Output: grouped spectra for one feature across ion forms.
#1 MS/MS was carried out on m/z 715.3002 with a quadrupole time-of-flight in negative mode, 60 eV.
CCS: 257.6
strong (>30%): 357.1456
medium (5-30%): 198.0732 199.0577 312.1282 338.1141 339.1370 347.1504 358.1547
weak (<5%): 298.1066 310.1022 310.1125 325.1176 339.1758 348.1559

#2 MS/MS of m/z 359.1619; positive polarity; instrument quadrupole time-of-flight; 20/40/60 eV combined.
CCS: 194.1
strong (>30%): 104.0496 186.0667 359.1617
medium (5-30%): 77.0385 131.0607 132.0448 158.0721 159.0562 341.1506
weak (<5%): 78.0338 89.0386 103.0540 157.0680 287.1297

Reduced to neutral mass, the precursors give 358.1537 from 715.3002 as [2M-H]-; 358.1546 from 359.1619 as [M+H]+.
FORMULA	C20H18N6O
FRAGMENTS	from the [2M-H]- precursor, 357.1456 C20H17N6O-; 339.1370 C20H15N6-
SMILES	c1(-n2cncn2)ccc(C(=O)Nc2ccccc2-c2nc(C)c[nH]2)cc1C
